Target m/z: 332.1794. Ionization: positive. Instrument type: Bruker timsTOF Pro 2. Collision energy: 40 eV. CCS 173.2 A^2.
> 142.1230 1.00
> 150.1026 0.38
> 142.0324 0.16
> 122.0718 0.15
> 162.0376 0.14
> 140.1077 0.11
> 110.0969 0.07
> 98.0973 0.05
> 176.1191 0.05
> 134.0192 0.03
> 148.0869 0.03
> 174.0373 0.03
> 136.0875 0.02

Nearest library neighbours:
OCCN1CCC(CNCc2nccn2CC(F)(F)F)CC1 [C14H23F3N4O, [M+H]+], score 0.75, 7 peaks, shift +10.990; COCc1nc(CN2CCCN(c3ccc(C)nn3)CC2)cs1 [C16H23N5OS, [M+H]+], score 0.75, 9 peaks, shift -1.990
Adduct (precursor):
[M+H]+
Empirical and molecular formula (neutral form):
C18H25N3OS
Elemental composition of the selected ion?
C18H26N3OS+
Identify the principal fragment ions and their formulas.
162.0376 C9H8NS+; 142.1230 C8H16NO+; 140.1077 C8H14NO+; 110.0969 C7H12N+; 98.0973 C6H12N+
Groups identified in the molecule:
alcohol; secondary amine; tertiary amine; benzene ring; piperidine; thiazole
Give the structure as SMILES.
c1sc(CNCC2CCN(CCO)CC2)nc1-c1ccccc1
